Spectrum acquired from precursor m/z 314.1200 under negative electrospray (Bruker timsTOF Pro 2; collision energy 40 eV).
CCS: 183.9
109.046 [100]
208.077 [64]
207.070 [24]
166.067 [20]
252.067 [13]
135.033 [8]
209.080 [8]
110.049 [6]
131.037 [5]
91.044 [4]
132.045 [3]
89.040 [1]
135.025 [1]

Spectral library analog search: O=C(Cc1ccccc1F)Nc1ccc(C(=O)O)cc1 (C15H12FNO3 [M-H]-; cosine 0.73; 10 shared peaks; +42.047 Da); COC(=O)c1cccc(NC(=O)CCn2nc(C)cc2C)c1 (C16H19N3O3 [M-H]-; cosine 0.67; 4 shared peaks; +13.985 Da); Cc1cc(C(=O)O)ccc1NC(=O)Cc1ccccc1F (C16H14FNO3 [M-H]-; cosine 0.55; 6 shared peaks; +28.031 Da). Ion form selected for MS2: [M-H]-. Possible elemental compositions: C18H18FNO3 (+0.6 ppm), C13H19ClFN5O (+3.4 ppm), C10H23ClFN5OS (-7.3 ppm); 43 CHNOPSFCl formulas within 10 ppm. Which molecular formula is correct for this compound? C18H18FNO3. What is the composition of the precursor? C18H17FNO3-. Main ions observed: 252.067 C15H10NO3-; 208.077 C14H10NO-; 135.033 C7H5NO2-; 131.037 C8H5NO-; 109.046 C7H6F-. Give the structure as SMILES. C(C)(C)OC(=O)c1ccc(NC(=O)Cc2ccccc2F)cc1.
